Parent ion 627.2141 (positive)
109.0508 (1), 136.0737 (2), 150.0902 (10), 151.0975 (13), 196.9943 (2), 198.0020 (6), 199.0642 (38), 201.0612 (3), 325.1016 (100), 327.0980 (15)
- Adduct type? [2M+Na]+
- Monoisotopic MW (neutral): 302.1123
- Neutral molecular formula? C13H22N2O2S2
- Which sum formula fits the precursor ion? C26H44N4NaO4S4+
- Inferred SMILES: CCc1nc(CS(=O)C(C)C(=O)NCC(C)C)cs1
- Proper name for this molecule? 2-[(2-ethyl-1,3-thiazol-4-yl)methanesulfinyl]-N-(2-methylpropyl)propanamide
- Instrument: Bruker timsTOF Pro 2
- CE: 20/40/60 eV combined
- Collision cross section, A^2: 257.2
